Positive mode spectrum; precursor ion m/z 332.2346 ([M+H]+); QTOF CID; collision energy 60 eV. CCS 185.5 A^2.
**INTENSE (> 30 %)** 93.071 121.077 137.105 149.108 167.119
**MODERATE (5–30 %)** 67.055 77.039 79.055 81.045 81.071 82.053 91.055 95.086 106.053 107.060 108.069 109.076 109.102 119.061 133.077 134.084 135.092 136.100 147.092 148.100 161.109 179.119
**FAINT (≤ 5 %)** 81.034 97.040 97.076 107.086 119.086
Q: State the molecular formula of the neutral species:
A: C19H29N3O2
Q: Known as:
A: N-{[(2R,3S)-2-(1-ethyl-1H-imidazol-2-yl)oxolan-3-yl]methyl}-2-(4-methylcyclohexylidene)acetamide
Q: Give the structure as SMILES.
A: CCn1ccnc1C1OCCC1CNC(=O)C=C1CCC(C)CC1
